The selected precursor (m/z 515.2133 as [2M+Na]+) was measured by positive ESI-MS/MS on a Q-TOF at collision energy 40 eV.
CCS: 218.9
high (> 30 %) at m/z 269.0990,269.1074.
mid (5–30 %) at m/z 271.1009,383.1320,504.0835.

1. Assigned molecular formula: C12H14N4O2
2. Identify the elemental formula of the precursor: C24H28N8NaO4+
